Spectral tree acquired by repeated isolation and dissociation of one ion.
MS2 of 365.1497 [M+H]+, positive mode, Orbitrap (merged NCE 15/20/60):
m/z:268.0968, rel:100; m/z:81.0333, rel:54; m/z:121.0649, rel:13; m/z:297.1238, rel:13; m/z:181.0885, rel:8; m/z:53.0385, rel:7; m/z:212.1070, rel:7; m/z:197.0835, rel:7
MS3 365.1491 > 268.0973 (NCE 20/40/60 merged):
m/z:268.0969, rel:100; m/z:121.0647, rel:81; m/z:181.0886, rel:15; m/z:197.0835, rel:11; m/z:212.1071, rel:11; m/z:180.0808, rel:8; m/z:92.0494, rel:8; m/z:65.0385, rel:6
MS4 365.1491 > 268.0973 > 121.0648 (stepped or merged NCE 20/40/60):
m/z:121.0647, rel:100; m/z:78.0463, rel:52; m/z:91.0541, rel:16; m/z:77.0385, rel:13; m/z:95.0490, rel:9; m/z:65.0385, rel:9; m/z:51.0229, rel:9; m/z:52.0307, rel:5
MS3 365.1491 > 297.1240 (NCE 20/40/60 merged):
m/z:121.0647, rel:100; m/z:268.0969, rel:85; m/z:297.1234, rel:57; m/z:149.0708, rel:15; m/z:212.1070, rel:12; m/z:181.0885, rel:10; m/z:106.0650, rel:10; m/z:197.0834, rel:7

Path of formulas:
C21H21N2O4+ -(C5H7NO)-> C16H14NO3+ -(C8H5NO2)-> C8H9O+
C21H21N2O4+ -(C4H4O)-> C17H17N2O3+
{"formula": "C21H20N2O4", "smiles": "COc1ccc(CC(=O)Nc2cccc(C(=O)NCc3ccco3)c2)cc1"}
